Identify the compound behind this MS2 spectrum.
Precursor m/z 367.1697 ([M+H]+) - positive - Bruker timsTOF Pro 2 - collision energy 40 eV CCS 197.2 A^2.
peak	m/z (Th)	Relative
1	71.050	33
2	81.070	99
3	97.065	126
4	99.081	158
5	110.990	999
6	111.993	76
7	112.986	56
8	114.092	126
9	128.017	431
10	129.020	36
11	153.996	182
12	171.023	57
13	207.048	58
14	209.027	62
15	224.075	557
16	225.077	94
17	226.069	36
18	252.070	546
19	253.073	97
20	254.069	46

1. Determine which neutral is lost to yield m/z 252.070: C6H13NO
2. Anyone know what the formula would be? C18H26N2O4S
3. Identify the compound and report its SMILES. C1CCC(C(C)NC(=O)c2ccc(C(=O)NC(C)C3CCCO3)s2)O1
